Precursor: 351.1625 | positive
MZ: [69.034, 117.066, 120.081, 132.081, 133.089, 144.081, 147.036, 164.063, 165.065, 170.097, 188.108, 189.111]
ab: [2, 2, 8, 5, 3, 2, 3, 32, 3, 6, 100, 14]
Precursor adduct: [M+H]+. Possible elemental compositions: C14H27ClN4O2S (+2.6 ppm), C20H19FN4O (+2.7 ppm), C16H27FO5S (-3.1 ppm), C16H30O4S2 (-9.5 ppm); 61 CHNOPSFCl formulas within 10 ppm. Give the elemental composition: C20H19FN4O. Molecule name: 1-(4-{1-[(8-fluoroquinazolin-4-yl)amino]ethyl}phenyl)pyrrolidin-2-one. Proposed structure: CC(Nc1ncnc2c(F)cccc12)c1ccc(N2CCCC2=O)cc1. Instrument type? Bruker timsTOF Pro 2. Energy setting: stepped 20/40/60 eV. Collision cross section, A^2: 190.9.
